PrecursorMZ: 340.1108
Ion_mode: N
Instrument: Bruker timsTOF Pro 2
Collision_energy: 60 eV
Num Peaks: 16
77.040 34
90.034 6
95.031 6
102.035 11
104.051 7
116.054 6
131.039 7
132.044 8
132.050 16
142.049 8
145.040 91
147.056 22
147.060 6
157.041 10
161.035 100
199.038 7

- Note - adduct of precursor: [M-H]-
- What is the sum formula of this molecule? C18H16FN3O3
- Give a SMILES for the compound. CC(NC(=O)Cn1c(=O)[nH]c(=O)c2ccccc21)c1ccc(F)cc1
